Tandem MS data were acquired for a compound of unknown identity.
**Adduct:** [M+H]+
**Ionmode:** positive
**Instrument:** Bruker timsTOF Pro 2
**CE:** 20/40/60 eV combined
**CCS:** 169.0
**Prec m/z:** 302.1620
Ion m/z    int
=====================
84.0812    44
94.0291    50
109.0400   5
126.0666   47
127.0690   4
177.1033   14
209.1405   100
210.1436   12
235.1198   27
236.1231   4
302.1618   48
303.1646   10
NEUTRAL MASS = 301.1539
PRECURSOR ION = C15H20N5O2+
DIAGNOSTIC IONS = 84.0812 = tetrahydropyridinium (piperidine type)
FORMULA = C15H19N5O2
GROUPS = amide, methoxy, aniline nitrogen, piperidine, pyrimidine
SMILES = c1cc[nH]c1C(=O)N1CCC(Nc2nccc(OC)n2)CC1
NAME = 4-methoxy-N-[1-(1H-pyrrole-2-carbonyl)piperidin-4-yl]pyrimidin-2-amine
